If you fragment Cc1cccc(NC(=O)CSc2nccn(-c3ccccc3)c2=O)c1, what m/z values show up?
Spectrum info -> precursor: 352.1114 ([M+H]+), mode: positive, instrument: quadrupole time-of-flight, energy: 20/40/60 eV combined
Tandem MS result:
Mz: 103.0545 | rel: 10
Mz: 130.0656 | rel: 23 | annotation: C9H8N+
Mz: 156.0682 | rel: 19
Mz: 157.0761 | rel: 51
Mz: 217.0435 | rel: 100 | annotation: C11H9N2OS+
Mz: 245.0382 | rel: 99 | annotation: C12H9N2O2S+
